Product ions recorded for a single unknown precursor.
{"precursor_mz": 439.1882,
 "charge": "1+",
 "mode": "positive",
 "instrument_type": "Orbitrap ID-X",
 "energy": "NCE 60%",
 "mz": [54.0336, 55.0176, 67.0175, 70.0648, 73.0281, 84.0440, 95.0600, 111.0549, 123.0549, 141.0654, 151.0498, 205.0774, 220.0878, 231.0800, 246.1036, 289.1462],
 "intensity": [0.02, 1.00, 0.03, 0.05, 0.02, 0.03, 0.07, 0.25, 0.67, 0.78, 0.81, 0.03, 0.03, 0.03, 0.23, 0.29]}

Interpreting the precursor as [M+H]+ gives M = 439.1882 - 1.0073, i.e. 438.1809 Da.
Only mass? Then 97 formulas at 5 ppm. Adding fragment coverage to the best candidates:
C16H24FN10O2P +0.9 ppm, 100%
C15H31N6O5PS -1.1 ppm, 100%
C22H23FN6O3 -1.5 ppm, 100%
Fragment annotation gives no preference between C22H23FN6O3 and C16H24FN10O2P; C22H23FN6O3 is the formula (-1.5 ppm, RDBE 14).
So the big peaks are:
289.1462 C15H18FN4O+, loss of C7H6N2O2
246.1036 C13H13FN3O+, loss of C9H11N3O2
151.0498 C7H7N2O2+, loss of C15H17FN4O
123.0549 C6H7N2O+, loss of C16H17FN4O2
111.0549 C5H7N2O+, loss of C17H17FN4O2
95.0600 C5H7N2+, loss of C17H17FN4O3
55.0176 C3H3O+, loss of C19H21FN6O2
These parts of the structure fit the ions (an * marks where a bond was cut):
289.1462 *N1CCN(c2ncnc(-c3ccc(OC)cc3)c2F)CC1
151.0498 *C(=O)Cn1cnc(C)cc1=O
123.0549 *Cn1cnc(C)cc1=O
111.0549 *n1cnc(C)cc1=O
These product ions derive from COc1ccc(-c2ncnc(N3CCN(C(=O)Cn4cnc(C)cc4=O)CC3)c2F)cc1, molecular formula C22H23FN6O3.
